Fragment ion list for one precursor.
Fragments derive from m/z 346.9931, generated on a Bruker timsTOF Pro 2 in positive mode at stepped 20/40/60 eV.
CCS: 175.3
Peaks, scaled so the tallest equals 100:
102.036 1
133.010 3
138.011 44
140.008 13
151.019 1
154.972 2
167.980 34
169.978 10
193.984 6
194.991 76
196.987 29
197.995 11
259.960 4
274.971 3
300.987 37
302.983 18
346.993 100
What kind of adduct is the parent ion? [M+H]+. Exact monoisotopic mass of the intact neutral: 345.9849. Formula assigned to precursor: C12H12ClN2O4S2+. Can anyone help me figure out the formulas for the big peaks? 300.987 C11H10ClN2O2S2+; 259.960 C9H7ClNO2S2+; 193.984 C9H5ClNS+. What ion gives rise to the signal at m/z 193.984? C9H5ClNS+. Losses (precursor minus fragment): CH2O2 (formic acid (or H2O + CO)) to 300.987. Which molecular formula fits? C12H11ClN2O4S2. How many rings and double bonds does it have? 8. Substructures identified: carboxylic acid, sulfonamide, benzene ring, thiazole, aryl chloride. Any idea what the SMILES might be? CC(NS(=O)(=O)c1csc(-c2ccc(Cl)cc2)n1)C(=O)O.
